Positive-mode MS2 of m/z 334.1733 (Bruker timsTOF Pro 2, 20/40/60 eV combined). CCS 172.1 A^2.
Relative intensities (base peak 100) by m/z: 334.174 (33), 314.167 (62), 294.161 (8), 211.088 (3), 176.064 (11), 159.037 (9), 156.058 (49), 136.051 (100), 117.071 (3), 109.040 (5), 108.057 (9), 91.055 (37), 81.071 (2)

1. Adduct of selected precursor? [M+H]+
2. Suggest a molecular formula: C18H21F2N3O
3. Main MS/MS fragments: 314.167 C18H21FN3O+, 176.064 C6H8F2N3O+, 159.037 C6H5F2N2O+, 156.058 C6H7FN3O+, 136.051 C6H6N3O+
4. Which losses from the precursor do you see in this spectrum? FH (hydrogen fluoride) to 314.167
5. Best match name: N-(2-benzylcyclopentyl)-5-(difluoromethyl)-1-methyl-1H-pyrazole-4-carboxamide
6. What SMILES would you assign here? Cn1ncc(C(=O)NC2CCCC2Cc2ccccc2)c1C(F)F
